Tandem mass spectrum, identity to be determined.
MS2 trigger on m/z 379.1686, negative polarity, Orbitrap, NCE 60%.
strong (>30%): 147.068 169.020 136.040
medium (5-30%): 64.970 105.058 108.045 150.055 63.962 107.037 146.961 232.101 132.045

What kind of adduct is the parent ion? [M-H]-
Molecular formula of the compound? C19H28N2O4S
Best-matching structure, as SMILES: CC(=O)Nc1cc(S(=O)(=O)N2CCCC(CC3CCOC3)C2)ccc1C
